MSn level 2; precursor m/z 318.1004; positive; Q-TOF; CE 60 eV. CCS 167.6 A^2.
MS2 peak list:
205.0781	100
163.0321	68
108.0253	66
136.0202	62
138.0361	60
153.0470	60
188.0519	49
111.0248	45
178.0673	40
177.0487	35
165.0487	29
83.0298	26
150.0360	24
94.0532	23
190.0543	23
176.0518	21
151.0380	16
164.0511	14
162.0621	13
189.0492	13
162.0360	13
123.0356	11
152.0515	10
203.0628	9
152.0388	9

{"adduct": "[M+H]+", "formula": "C14H12FN5O3", "name": "5-[1-(5-fluoro-1,3-benzoxazol-2-yl)pyrrolidin-2-yl]-1,2,4-oxadiazole-3-carboxamide", "smiles": "NC(=O)c1noc(C2CCCN2c2nc3cc(F)ccc3o2)n1"}
